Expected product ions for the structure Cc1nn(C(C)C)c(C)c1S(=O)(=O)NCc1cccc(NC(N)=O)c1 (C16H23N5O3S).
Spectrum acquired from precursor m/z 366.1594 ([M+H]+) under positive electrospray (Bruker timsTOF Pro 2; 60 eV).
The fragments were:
77.0390 0.14
79.0540 0.04
95.0606 0.03
97.0761 0.08
104.0499 0.10
106.0652 0.31
111.0557 0.03
132.0449 1.00
159.0225 0.20
